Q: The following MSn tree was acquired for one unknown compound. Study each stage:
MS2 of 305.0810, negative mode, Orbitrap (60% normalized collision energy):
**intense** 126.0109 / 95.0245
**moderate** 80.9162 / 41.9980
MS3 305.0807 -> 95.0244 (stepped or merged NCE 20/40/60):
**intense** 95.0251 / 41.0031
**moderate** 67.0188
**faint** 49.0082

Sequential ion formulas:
C14H14ClN4O2- -(C10H11ClN2O)-> C4H3N2O-
Question: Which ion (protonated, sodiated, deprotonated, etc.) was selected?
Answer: [M-H]-
Question: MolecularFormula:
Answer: C14H15ClN4O2
Question: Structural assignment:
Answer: c1(Cl)ccc(NC(=O)NCCCn2ncccc2=O)cc1
